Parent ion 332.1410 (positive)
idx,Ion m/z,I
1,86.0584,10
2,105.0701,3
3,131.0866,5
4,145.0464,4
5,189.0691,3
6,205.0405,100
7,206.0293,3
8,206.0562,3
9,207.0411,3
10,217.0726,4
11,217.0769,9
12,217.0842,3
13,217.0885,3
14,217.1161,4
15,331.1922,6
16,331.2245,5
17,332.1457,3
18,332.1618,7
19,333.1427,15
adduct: [M+Na]+
neutral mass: 309.1511
candidate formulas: C15H23N3O2S (+2.2 ppm), C14H25ClFNO3 (+3.5 ppm), C12H22ClF2N5 (-4.5 ppm), C17H24ClNO2 (+7.2 ppm), C12H27N3O2S2 (-8.7 ppm); 26 CHNOPSFCl formulas within 10 ppm
formula: C15H23N3O2S
smiles: N(CC1CCCC1)C(=O)C(C)(C)NC(=O)c1cc(C)sn1
instrument: Bruker timsTOF Pro 2
collision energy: 40 eV
ccs: 187.4
